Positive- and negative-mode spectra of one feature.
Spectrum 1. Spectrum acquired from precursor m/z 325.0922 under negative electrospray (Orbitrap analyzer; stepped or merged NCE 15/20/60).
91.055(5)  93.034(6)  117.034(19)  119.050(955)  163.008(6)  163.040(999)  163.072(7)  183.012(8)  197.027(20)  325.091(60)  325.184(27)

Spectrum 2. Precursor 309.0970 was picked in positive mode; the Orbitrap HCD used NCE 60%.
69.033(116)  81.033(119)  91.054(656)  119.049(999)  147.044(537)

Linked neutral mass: 326.0995 from 325.0922 as [M-H]-; 326.1003 from 309.0970 as [M+H-H2O]+
Give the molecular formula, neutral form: C15H18O8. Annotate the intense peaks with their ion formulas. from the [M+H-H2O]+ precursor, 147.044 C9H7O2+, 119.049 C8H7O+, 91.054 C7H7+, 81.033 C5H5O+, 69.033 C4H5O+. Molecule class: Hydroxycinnamic acids and derivatives. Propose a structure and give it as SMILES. O=C(C=Cc1ccccc1O)OC1OC(CO)C(O)C(O)C1O.
